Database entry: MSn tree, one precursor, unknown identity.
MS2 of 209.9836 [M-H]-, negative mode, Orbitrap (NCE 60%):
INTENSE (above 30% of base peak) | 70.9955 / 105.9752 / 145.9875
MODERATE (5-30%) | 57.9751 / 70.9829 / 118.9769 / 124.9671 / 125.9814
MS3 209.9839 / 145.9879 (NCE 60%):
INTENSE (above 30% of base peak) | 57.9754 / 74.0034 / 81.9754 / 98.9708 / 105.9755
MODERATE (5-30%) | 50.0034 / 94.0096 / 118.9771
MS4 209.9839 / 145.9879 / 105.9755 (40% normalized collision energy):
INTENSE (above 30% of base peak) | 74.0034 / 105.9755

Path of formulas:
C6H3F3NO2S-, minus CHFO2 gives C5H2F2NS-, minus F2H2 gives C5NS-
formula	C6H4F3NO2S
name	2-[4-(trifluoromethyl)-1,3-thiazol-2-yl]acetic acid
smiles	O=C(O)Cc1nc(C(F)(F)F)cs1
